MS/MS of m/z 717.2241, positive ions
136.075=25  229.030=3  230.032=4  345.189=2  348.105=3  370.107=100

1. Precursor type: [2M+Na]+
2. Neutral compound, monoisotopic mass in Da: 347.1169
3. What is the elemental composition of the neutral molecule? C18H18FNO5
4. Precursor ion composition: C36H36F2N2NaO10+
5. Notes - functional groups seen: carboxylic acid, amide, benzene ring, furan, aryl fluoride
6. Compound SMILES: O=C(NC(C(=O)O)C1CCCOC1)c1ccc(-c2ccc(F)cc2)o1
7. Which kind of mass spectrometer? Bruker timsTOF Pro 2
8. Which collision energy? 60 eV
9. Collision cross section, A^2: 271.3
